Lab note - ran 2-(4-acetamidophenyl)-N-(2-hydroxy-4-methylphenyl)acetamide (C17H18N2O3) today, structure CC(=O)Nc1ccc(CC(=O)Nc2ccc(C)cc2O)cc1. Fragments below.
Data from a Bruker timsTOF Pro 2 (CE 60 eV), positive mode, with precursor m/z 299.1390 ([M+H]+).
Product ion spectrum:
intense (30-100%): 106.0653. moderate (5-30%): 77.0386 79.0542. faint (0-5%): 107.0497 124.0758.
CCS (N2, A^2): 174.8
